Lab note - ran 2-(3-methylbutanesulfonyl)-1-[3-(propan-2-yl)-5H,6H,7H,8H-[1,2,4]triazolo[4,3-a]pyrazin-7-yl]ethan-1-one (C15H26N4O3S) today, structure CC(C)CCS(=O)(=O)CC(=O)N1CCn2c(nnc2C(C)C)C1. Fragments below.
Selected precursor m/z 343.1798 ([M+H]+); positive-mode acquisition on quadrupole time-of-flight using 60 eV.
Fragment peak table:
96.0562 7 <C4H6N3+>
97.0638 2
110.0719 2 <C5H8N3+>
111.0795 2
112.0873 7 <C5H10N3+>
122.0718 3 <C6H8N3+>
123.0774 6
124.0874 7 <C6H10N3+>
125.0951 11
138.1030 41 <C7H12N3+>
148.0875 2 <C8H10N3+>
150.0945 3 <C6H16NOS+>
151.0986 2 <C7H11N4+>
165.1137 100 <C8H13N4+>
193.1090 2 <C9H13N4O+>
